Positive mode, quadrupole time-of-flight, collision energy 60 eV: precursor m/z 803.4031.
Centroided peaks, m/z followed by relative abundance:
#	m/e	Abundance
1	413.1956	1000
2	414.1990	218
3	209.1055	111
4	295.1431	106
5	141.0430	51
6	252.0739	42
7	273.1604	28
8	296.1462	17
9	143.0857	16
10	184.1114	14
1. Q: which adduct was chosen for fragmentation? [2M+Na]+
2. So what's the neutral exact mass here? 390.2056
3. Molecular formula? C23H26N4O2
4. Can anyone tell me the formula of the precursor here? C46H52N8NaO4+
5. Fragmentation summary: 413.1956 C23H26N4NaO2+; 252.0739 C12H11N3NaO2+; 209.1055 C12H14N2Na+; 141.0430 C7H6N2Na+
6. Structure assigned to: 3-[(4-methylphenyl)methyl]-N-[2-(3-phenyl-1,2,4-oxadiazol-5-yl)propyl]azetidine-1-carboxamide
7. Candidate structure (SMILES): N(CC(C)c1nc(-c2ccccc2)no1)C(=O)N1CC(Cc2ccc(C)cc2)C1
